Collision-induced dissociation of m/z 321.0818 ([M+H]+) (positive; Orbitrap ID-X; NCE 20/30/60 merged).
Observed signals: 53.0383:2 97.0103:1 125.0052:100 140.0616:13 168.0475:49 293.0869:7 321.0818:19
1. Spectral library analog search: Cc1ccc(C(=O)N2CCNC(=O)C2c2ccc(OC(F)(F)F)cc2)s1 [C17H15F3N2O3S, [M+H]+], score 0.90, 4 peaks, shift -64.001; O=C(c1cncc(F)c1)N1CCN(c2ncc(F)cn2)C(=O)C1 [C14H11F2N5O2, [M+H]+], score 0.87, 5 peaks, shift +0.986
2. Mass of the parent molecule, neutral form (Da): 320.0743
3. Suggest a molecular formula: C14H13FN4O2S
4. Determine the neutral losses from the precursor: CO (carbon monoxide) to 293.0869
5. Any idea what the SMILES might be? C(=O)(c1cc(C)cs1)N1CCN(c2ncc(F)cn2)C(=O)C1
